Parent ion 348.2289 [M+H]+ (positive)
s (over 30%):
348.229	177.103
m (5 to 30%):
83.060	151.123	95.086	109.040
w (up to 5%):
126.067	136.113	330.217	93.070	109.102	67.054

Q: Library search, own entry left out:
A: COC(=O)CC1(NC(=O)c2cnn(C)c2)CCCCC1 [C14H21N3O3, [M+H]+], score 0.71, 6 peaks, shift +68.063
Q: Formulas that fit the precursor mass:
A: C12H29N9OS (+0.1 ppm), C19H29N3O3 (+2.1 ppm), C17H26FN7 (-5.0 ppm), C16H30F5NO (-9.0 ppm), C15H25N9O (+9.8 ppm); 20 CHNOPSFCl formulas within 10 ppm
Q: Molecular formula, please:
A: C19H29N3O3
Q: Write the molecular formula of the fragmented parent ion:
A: C19H30N3O3+
Q: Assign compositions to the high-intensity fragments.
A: 330.217 C19H28N3O2+; 177.103 C10H13N2O+; 151.123 C9H15N2+; 136.113 C9H14N+; 126.067 C5H8N3O+; 109.040 C5H5N2O+; 95.086 C7H11+; 83.060 C4H7N2+
Q: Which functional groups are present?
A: carboxylic acid; amide; pyrazole
Q: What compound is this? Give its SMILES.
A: N(CC1CCC(CC(=O)O)CC1)C(=O)c1cc(C2CCCC2)nn1C
Q: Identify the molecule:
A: 2-(4-{[(3-cyclopentyl-1-methyl-1H-pyrazol-5-yl)formamido]methyl}cyclohexyl)acetic acid
Q: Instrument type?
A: Bruker timsTOF Pro 2
Q: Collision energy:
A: 20/40/60 eV combined
Q: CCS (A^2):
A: 190.0
